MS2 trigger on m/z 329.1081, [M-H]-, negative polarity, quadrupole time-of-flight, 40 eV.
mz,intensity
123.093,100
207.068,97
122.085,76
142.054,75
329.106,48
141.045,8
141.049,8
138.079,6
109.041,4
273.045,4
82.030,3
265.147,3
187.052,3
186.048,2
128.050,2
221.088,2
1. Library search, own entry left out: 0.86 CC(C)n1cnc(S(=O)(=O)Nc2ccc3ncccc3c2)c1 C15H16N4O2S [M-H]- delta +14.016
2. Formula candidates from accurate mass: C11H21F2N2O5P (-0.7 ppm), C16H18N4O2S (+1.0 ppm), C16H23FO2S2 (+9.2 ppm); 65 CHNOPSFCl formulas within 10 ppm
3. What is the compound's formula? C16H18N4O2S
4. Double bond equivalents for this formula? 10
5. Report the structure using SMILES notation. CCC(C)n1cnc(S(=O)(=O)Nc2ccc3ncccc3c2)c1
